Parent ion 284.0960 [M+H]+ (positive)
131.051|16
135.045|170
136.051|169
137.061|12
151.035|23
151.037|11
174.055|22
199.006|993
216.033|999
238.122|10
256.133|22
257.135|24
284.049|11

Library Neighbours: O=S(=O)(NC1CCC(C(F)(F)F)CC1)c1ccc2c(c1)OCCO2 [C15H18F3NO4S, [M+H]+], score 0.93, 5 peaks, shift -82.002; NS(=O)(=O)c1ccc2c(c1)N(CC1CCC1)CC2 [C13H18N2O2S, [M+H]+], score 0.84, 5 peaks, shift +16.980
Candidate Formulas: C10H18FNO5S (-0.9 ppm), C13H17NO4S (+3.2 ppm), C11H14FN5OS (-5.6 ppm), C12H20Cl2FNO (-6.6 ppm); 25 CHNOPSFCl formulas within 10 ppm
Formula: C13H17NO4S
Smiles: c1cc(S(=O)(=O)NC2CCCC2)cc2c1OCCO2
Instrument: Bruker timsTOF Pro 2
Collision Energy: 20 eV
Ccs: 162.1
